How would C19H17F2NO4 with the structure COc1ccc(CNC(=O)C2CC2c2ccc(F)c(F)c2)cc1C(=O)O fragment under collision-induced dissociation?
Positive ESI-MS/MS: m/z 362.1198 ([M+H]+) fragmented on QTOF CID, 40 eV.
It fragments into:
    Peak m/z     Int. [%]
=========================
     77.0390            4
    105.0339            7
    109.0109            4
    132.0446            3
    133.0289           76
    135.0445            9
    153.0516            9
    163.0358            6
    164.0712            5
    165.0552          100
    181.0470           10
    344.1091            5
